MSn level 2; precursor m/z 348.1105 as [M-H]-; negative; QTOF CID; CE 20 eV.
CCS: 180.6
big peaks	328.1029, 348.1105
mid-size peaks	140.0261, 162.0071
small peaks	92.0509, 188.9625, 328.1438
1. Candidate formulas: C15H19ClF3N3O (+2.6 ppm), C13H24ClN5S2 (+4.6 ppm), C17H19NO7 (+4.7 ppm), C8H16ClF4N9 (+7.0 ppm), C16H25Cl2NO3 (-9.7 ppm); 77 CHNOPSFCl formulas within 10 ppm
2. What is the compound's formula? C15H19ClF3N3O
3. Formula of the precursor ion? C15H18ClF3N3O-
4. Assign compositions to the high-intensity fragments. 328.1029 C15H17ClF2N3O-
5. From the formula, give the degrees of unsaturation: 6
6. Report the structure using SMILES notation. O=C(NCc1ccc(Cl)cc1)NCC1CCN(CC(F)(F)F)C1
